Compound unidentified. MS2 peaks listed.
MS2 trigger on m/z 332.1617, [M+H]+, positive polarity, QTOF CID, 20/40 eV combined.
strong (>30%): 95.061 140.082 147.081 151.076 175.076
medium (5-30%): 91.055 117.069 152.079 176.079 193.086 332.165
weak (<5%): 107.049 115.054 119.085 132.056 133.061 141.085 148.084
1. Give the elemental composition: C17H21N3O4
2. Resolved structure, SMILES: COc1cccc(C(C)(CC(=O)O)NC(=O)C(C)n2cccn2)c1
3. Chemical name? 3-(3-methoxyphenyl)-3-[2-(1H-pyrazol-1-yl)propanamido]butanoic acid
